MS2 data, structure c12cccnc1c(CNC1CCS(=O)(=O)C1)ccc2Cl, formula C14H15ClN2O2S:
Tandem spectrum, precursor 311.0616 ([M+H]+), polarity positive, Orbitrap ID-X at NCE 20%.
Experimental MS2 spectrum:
strong (>30%): 176.0263 [C10H7ClN+]
medium (5-30%): 194.0369 311.0627 [C14H16ClN2O2S+] 232.9557
weak (<5%): 209.9651
